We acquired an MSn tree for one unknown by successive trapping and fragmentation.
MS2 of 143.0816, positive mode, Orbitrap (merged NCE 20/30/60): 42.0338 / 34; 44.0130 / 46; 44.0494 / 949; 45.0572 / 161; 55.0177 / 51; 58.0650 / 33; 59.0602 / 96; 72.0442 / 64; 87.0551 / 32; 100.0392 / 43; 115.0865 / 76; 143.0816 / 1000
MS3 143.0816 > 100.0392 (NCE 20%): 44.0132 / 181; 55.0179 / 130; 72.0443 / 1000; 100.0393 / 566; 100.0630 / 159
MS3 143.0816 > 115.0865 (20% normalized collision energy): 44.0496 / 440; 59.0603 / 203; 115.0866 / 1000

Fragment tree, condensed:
C6H11N2O2+ -(C2H5N)-> C4H6NO2+
C6H11N2O2+ -(CO)-> C5H11N2O+
Which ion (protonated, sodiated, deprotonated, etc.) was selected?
[M+H-H2O]+
Determine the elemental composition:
C6H12N2O3
Chemotaxonomic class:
Lipids and lipid-like molecules > Fatty Acyls > Fatty acids and conjugates
Predicted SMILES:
CN(C)NC(=O)CCC(=O)O
What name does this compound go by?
Daminozide
